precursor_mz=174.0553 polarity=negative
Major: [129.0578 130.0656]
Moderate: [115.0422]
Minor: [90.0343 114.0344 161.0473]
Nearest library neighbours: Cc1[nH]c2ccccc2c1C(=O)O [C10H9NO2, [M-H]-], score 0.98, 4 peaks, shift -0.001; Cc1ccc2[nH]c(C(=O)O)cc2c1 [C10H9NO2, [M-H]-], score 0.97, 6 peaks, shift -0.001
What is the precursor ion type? [M-H]-
Anyone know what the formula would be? C10H9NO2
Key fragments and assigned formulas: 130.0656 C9H8N-, 129.0578 C9H7N-, 115.0422 C8H5N-
List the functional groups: carboxylic acid; benzene ring; indole
Known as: 4-Methyl-1H-indole-2-carboxylic acid
What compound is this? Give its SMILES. Cc1cccc2[nH]c(C(=O)O)cc12
MS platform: Orbitrap ID-X
Collision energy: NCE 60%
